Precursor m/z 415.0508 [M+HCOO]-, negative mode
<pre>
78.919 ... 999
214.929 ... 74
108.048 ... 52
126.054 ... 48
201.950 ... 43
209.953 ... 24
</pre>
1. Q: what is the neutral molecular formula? C15H19BrN2O4
2. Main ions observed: 126.054 C6H8NO2-, 78.919 Br-
3. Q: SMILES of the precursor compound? CNC(=O)CC1CN(C(=O)c2c(Br)cccc2OC)CC1O
4. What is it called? rac-2-[(3R,4S)-1-(2-bromo-6-methoxybenzoyl)-4-hydroxypyrrolidin-3-yl]-N-methylacetamide
5. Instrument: Bruker timsTOF Pro 2
6. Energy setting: 40 eV
7. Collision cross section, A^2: 185.5
